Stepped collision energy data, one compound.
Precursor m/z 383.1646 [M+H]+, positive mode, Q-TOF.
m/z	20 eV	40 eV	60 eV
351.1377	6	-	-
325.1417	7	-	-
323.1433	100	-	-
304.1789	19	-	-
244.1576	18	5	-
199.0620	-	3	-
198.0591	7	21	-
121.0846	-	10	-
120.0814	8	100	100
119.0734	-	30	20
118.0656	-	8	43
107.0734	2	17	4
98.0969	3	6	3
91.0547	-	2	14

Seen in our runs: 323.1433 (C16H23N2O3S+) tops the low-energy scan, 120.0814 (C8H10N+) tops the high-energy scan.
{"formula": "C18H26N2O5S", "name": "methyl 1-{2-[N-(2-methylphenyl)methanesulfonamido]acetamido}cyclohexane-1-carboxylate", "smiles": "COC(=O)C1(NC(=O)CN(c2ccccc2C)S(C)(=O)=O)CCCCC1"}
